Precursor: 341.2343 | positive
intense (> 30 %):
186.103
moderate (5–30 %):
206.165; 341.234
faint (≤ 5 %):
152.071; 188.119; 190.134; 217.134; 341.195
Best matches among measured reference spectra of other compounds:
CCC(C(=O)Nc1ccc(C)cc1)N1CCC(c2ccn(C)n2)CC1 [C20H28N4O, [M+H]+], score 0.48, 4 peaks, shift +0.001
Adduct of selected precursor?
[M+H]+
Which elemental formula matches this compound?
C20H28N4O
Peak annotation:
217.134 C13H17N2O+, 186.103 C11H12N3+
functional_groups:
secondary amine, pyridine, pyrazole
Structure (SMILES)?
Cc1cc(C)n(-c2ccc(CNC3CCCC34CCOCC4)cn2)n1
Instrument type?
Orbitrap ID-X
CE:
NCE 20
